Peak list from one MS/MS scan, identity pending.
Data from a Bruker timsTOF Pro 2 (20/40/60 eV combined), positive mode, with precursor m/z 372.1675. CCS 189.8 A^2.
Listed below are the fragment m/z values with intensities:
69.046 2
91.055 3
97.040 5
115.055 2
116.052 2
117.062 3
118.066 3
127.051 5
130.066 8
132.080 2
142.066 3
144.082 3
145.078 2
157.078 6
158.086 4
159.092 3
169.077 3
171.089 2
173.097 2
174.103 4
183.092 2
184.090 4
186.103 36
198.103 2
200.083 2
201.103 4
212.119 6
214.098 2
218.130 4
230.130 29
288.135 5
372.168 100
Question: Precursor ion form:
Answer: [M+H]+
Question: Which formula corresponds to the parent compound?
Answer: C18H21N5O4
Question: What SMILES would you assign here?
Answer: Cc1noc(COCC(=O)Nc2cc(-c3ccccc3C)nn2CCO)n1
Question: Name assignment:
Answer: N-[1-(2-hydroxyethyl)-3-(2-methylphenyl)-1H-pyrazol-5-yl]-2-[(3-methyl-1,2,4-oxadiazol-5-yl)methoxy]acetamide
